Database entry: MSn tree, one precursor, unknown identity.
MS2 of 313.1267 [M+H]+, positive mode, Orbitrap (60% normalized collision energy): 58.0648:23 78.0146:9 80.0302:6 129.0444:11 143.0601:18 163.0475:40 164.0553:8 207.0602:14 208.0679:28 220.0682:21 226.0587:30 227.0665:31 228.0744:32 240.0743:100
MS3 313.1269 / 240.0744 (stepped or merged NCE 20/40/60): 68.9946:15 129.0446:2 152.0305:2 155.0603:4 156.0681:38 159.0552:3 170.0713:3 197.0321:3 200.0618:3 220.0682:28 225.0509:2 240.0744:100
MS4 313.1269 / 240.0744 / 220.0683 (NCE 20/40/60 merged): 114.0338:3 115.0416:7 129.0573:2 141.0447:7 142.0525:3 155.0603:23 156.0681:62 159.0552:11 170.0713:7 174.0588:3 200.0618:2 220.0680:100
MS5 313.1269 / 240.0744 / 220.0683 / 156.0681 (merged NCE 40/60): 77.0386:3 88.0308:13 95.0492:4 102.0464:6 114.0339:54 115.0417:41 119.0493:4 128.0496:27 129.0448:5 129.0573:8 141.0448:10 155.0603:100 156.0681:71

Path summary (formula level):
C14H16F3N4O+, minus C3H7NO gives C11H9F3N3+, minus FH gives C11H8F2N3+, minus CF2N gives C10H8N2+
FORMULA: C14H15F3N4O
SMILES: CCNC(=O)CN(C)c1nc(C(F)(F)F)nc2ccccc12
